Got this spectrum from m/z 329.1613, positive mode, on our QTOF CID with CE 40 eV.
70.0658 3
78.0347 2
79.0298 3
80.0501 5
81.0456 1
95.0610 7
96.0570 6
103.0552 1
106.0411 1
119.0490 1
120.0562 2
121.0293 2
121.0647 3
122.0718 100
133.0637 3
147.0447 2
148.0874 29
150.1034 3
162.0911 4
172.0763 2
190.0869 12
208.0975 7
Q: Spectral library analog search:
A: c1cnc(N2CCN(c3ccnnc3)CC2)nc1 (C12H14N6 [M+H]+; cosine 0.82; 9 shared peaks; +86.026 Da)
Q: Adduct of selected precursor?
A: [M+H]+
Q: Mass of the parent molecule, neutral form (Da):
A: 328.1535
Q: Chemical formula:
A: C17H20N4O3
Q: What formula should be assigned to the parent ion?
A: C17H21N4O3+
Q: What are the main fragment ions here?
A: 190.0869 C11H12NO2+; 148.0874 C8H10N3+; 122.0718 C6H8N3+
Q: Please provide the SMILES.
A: O=C(O)c1cccc(OCCN2CCN(c3ncccn3)CC2)c1
Q: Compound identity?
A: 3-{2-[4-(pyrimidin-2-yl)piperazin-1-yl]ethoxy}benzoic acid
